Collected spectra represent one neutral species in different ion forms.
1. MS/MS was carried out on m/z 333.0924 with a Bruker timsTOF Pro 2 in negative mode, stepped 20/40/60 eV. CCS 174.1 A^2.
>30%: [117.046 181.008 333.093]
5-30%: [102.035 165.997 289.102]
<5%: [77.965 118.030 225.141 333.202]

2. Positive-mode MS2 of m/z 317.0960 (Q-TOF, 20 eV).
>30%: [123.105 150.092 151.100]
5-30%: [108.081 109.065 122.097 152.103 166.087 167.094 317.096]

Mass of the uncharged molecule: 334.0997 from 333.0924 as [M-H]-, 334.0993 from 317.0960 as [M+H-H2O]+.
Deduce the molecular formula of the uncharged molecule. C16H18N2O4S. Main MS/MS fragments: from the [M-H]- precursor, 289.102 C15H17N2O2S-; 181.008 C7H5N2O2S-; 165.997 C7H4NO2S-; 102.035 C7H4N-; 77.965 NO2S-. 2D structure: N#Cc1ccccc1S(=O)(=O)N1CCC(C2(C(=O)O)CC2)CC1. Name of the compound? 1-[1-(2-cyanobenzenesulfonyl)piperidin-4-yl]cyclopropane-1-carboxylic acid.
